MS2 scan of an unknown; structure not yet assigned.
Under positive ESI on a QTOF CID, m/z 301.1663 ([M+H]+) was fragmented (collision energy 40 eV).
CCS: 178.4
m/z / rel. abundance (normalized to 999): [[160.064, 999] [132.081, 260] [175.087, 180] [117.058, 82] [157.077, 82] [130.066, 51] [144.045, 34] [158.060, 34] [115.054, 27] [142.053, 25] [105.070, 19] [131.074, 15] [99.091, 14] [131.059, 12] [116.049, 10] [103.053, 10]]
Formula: C16H20N4O2
Smiles: CCCCc1noc(CNc2cccc3c2CCNC3=O)n1
Name: 5-{[(3-butyl-1,2,4-oxadiazol-5-yl)methyl]amino}-1,2,3,4-tetrahydroisoquinolin-1-one
